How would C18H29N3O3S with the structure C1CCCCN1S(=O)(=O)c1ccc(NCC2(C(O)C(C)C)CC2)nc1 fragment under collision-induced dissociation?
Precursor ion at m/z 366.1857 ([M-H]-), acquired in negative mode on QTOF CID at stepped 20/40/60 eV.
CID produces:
S (above 30% of base peak): m/z 240.081 / 366.186
M (5-30%): m/z 92.038 / 108.033 / 156.000 / 294.129
W (below 5%): m/z 146.085 / 181.009 / 210.046 / 239.050 / 364.170
CCS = 195.8
